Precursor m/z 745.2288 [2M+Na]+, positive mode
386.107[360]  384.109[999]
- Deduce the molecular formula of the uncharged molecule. C18H20ClN3O3
- Anyone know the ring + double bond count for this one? 10
- MS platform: Bruker timsTOF Pro 2
- CE: 20 eV
- Collision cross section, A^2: 285.9
